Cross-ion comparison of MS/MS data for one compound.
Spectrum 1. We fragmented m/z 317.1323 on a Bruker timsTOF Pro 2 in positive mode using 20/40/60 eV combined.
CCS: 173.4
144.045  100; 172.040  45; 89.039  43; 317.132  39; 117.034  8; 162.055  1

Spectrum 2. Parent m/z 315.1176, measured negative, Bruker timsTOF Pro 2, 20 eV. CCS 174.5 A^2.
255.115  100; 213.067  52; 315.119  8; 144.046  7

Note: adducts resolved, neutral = 316.1250 from 317.1323 as [M+H]+, 316.1249 from 315.1176 as [M-H]-.
1. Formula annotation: C17H20N2O2S
2. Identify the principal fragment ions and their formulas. from the [M+H]+ precursor, 172.040 C10H6NO2+, 144.045 C9H6NO+
3. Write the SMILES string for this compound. CC(C)C1CN(C(=O)c2cc3ccccc3c(=O)[nH]2)CCS1
